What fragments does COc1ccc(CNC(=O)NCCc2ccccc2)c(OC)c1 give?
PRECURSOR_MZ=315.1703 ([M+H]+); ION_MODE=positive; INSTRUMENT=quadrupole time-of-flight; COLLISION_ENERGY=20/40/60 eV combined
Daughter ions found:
Ion m/z	151.076	121.065	91.055	77.039	78.047	139.076	106.041
INTENSITY	1.00	0.39	0.16	0.07	0.03	0.02	0.02
label	C9H11O2+	C8H9O+	C7H7+	C6H5+	C6H6+	C8H11O2+	C7H6O+
CCS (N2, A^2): 256.5
